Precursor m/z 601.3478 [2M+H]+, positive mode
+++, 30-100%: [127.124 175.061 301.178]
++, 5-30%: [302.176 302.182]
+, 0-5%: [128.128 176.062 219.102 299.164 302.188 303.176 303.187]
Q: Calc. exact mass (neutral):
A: 300.1699
Q: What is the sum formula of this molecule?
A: C15H20N6O
Q: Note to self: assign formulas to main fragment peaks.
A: 301.178 C15H21N6O+, 299.164 C15H19N6O+, 175.061 C8H7N4O+, 127.124 C7H15N2+
Q: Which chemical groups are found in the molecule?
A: amide, tertiary amine, piperazine, pyrrolidine, pyrazole
Q: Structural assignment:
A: Cn1cc(-c2n[nH]cc2C(=O)N2CCN3CCCC3C2)cn1
Q: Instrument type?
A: Bruker timsTOF Pro 2
Q: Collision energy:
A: 40 eV
Q: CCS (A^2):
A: 242.5
